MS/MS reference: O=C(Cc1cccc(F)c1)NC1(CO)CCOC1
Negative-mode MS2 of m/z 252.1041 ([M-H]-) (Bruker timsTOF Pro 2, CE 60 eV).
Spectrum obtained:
mz,intensity,formula
89.040,66,C7H5-
109.046,100,C7H6F-
115.018,3,C8H3O-
134.043,9,C8H5FN-
135.025,16,C8H4FO-
